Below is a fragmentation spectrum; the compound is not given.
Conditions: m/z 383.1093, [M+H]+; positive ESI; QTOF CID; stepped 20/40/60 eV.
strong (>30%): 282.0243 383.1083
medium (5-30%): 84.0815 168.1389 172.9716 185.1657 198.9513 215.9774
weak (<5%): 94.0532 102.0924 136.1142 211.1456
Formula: C16H23BrN4O2
Groups: methoxy, tertiary amine, urea, pyridine, pyrrolidine, aryl bromide
Smiles: COC1CCN(C2CCCC2NC(=O)Nc2ccncc2Br)C1
